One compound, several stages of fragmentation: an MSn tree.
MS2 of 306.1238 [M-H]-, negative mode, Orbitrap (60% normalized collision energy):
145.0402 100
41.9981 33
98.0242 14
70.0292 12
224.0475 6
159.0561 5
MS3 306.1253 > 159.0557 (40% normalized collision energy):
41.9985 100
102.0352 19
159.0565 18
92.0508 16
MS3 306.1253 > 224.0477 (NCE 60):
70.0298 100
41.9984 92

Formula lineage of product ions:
C18H16N3O2- -(C9H9NO)-> C9H7N2O-
1. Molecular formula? C18H17N3O2
2. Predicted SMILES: Cc1ccc(C)c(NC(=O)Cn2cnc3ccccc3c2=O)c1
